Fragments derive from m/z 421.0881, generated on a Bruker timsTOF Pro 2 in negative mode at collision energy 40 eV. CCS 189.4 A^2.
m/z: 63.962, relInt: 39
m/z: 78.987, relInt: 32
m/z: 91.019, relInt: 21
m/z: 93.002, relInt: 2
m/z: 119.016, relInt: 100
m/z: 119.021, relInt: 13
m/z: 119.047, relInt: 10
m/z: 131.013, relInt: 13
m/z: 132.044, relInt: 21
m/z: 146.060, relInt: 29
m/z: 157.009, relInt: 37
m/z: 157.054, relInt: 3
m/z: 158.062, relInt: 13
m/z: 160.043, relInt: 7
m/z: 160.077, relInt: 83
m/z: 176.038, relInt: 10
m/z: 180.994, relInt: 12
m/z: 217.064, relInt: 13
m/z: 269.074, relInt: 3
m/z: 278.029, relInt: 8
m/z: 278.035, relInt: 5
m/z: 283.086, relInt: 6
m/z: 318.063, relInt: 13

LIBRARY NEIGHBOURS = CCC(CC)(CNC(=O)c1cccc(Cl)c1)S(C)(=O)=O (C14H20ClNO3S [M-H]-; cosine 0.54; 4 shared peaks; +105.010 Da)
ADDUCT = [M+HCOO]-
FORMULA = C15H18F2N2O5S
FRAGMENTS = 278.029 C13H9FNO3S-; 269.074 C12H11F2N2O3-; 146.060 C9H8NO-; 132.044 C8H6NO-; 119.016 C4H7O2S-; 91.019 C6H3O-; 78.987 CH3O2S-; 63.962 O2S-
GROUPS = amide; sulfone; tertiary amine; benzene ring
SMILES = CNC(=O)CC1CS(=O)(=O)CCN1Cc1cccc2c1OC(F)(F)O2
